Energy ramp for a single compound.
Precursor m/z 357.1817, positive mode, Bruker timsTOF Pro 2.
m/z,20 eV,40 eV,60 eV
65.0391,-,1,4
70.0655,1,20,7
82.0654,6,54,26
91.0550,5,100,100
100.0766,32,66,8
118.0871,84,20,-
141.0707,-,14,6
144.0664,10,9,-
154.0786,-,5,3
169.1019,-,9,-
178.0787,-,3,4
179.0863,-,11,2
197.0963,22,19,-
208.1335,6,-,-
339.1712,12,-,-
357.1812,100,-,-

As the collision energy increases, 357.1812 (C20H25N2O4+) gives way to 91.0550 (C7H7+) as the dominant ion.
Adduct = [M+H]+
Formula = C20H24N2O4
Smiles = O=C(NCc1cccc(OCc2ccccc2)c1)N1CCC(O)(CO)C1
